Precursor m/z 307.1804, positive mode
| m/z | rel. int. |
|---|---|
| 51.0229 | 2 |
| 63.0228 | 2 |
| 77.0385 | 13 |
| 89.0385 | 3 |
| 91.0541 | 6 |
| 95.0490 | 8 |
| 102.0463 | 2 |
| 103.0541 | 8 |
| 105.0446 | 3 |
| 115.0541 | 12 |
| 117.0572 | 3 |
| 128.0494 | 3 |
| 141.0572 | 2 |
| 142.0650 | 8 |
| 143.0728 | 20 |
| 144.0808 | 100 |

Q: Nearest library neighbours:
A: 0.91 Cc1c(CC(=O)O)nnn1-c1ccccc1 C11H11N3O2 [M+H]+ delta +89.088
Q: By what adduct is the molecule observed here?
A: [M+H]+
Q: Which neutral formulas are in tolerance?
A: C12H23F5N2O (+0.2 ppm), C20H22N2O (-0.3 ppm), C12H26N4O3S (+1.8 ppm), C15H22F4N2 (+4.0 ppm); 9 CHNOPSFCl formulas within 5 ppm
Q: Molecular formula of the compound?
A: C20H22N2O
Q: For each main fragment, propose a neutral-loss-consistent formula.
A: 144.0808 C10H10N+, 143.0728 C10H9N+, 77.0385 C6H5+
Q: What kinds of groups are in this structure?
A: amide; benzene ring; indole
Q: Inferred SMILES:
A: Cc1cc2cc(CNC(=O)CCCc3ccccc3)ccc2[nH]1
Q: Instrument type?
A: Orbitrap ID-X, MSn scans merged into one pseudo-MS2
Q: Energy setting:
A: merged NCE 15/20/40/60
